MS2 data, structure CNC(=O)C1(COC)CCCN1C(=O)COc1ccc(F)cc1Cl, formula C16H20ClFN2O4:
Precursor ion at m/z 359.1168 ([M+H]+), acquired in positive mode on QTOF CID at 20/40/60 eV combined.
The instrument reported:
# Peak m/z,height,ion
300.0800,100,C14H16ClFNO3+
124.0763,33,
114.0917,31,C6H12NO+
327.0914,25,C15H17ClFN2O3+
159.0013,18,C7H5ClFO+
272.0855,10,C13H16ClFNO2+
97.0888,10,C6H11N+
128.9907,10,C6H3ClF+
112.0761,9,C6H10NO+
328.0853,7,
96.0813,7,C6H10N+
Collision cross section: 175.8
